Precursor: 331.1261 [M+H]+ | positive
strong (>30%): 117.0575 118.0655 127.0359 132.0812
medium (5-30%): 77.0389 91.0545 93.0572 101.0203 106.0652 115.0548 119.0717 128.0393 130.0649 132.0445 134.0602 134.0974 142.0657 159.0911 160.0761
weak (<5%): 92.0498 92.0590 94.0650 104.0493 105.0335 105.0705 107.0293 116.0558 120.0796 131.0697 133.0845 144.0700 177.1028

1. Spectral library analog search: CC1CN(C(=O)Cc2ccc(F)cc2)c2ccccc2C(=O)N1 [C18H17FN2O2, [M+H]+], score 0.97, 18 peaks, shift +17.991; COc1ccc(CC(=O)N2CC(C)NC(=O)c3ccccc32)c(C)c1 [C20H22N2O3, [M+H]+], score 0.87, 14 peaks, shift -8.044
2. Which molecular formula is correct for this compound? C18H16F2N2O2
3. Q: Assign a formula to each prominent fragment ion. 127.0359 C7H5F2+; 118.0655 C8H8N+; 117.0575 C8H7N+
4. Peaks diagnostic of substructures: 91.0545 = benzyl/tropylium, 77.0389 = phenyl
5. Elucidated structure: c1ccc(F)c(CC(=O)N2CC(C)NC(=O)c3ccccc32)c1F
6. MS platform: Bruker timsTOF Pro 2
7. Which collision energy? 60 eV
8. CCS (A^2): 167.6
